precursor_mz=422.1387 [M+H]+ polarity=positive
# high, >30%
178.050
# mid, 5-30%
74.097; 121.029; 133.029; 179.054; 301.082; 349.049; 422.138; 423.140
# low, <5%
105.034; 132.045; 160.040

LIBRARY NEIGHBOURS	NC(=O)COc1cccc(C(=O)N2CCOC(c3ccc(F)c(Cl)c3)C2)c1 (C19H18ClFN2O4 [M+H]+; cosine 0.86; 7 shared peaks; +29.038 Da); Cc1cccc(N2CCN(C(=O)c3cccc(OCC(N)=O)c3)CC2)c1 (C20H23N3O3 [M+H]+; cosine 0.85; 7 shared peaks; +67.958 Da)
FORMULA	C19H23N3O6S
SMILES	CCN(CC)S(=O)(=O)c1ccc(O)c(NC(=O)c2cccc(OCC(N)=O)c2)c1
NAME	3-(carbamoylmethoxy)-N-[5-(diethylsulfamoyl)-2-hydroxyphenyl]benzamide
INSTRUMENT	Bruker timsTOF Pro 2
COLLISION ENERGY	stepped 20/40/60 eV
CCS	189.6
